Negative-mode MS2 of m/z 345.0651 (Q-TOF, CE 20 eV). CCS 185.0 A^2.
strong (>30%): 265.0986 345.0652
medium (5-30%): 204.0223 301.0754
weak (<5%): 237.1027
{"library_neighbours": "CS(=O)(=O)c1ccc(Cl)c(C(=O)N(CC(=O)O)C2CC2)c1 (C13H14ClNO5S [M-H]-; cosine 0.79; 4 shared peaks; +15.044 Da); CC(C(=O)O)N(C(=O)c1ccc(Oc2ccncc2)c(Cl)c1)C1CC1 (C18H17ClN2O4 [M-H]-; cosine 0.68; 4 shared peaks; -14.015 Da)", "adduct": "[M-H]-", "neutral_mass": "346.0720", "candidate_formulas": "C17H15ClN2O4 (+1.0 ppm), C8H16F5N2O5P (+2.0 ppm), C12H24Cl2N2OS2 (+4.8 ppm), C12H17F3O6S (+7.5 ppm), C15H14ClF3N2O2 (+8.1 ppm); 110 CHNOPSFCl formulas within 10 ppm", "formula": "C17H15ClN2O4", "fragments": "301.0754 C16H14ClN2O2-, 265.0986 C16H13N2O2-, 204.0223 C11H7ClNO-", "smiles": "O=C(O)C1CCCN1C(=O)c1ccc(Oc2ccncc2)c(Cl)c1"}
